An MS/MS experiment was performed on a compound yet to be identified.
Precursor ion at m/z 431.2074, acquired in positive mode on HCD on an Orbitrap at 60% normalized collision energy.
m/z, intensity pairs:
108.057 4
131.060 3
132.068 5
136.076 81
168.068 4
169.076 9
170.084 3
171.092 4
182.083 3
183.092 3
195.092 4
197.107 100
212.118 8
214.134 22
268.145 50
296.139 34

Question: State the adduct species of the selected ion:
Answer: [M+H]+
Question: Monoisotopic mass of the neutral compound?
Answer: 430.2005
Question: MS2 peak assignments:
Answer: 268.145 C16H18N3O+; 197.107 C13H13N2+; 136.076 C8H10NO+
Question: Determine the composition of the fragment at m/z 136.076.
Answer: C8H10NO+
Question: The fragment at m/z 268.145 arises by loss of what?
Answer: C9H9NO2
Question: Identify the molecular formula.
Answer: C25H26N4O3
Question: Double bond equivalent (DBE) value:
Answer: 15
Question: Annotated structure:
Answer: COc1cccc(N2CC(C(=O)N3CCC(c4ccc5cccnc5n4)CC3)CC2=O)c1
